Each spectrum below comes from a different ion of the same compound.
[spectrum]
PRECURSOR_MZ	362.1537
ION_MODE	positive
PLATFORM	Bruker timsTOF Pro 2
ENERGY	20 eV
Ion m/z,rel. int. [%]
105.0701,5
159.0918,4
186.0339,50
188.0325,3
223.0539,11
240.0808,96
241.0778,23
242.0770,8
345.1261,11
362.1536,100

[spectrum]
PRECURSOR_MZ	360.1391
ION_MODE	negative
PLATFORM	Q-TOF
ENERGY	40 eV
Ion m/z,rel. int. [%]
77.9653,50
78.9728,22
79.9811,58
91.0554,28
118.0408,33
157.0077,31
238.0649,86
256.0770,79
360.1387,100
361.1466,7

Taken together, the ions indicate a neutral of 361.1464 from 362.1537 as [M+H]+, 361.1464 from 360.1391 as [M-H]-.
Q: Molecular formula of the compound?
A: C18H23N3O3S
Q: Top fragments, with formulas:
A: from the [M-H]- precursor, 238.0649 C10H12N3O2S-, 157.0077 C5H5N2O2S-, 91.0554 C7H7-, 79.9811 H2NO2S-, 77.9653 NO2S-
Q: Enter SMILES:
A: C1CN(c2ncccc2S(N)(=O)=O)CCC1OCCc1ccccc1
